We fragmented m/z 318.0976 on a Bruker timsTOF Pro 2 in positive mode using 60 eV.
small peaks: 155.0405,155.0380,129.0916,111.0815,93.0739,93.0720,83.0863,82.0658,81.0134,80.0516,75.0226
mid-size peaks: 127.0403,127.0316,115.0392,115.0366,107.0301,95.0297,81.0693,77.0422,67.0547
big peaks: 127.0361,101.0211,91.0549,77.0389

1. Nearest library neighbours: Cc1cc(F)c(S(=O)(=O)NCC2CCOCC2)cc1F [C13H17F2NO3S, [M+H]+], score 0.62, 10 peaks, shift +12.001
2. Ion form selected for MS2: [M+H]+
3. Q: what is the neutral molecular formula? C14H17F2NO3S
4. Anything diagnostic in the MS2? 77.0389 = phenyl
5. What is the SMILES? c1c(C)c(F)cc(S(=O)(=O)NCC2CC3CCC2O3)c1F
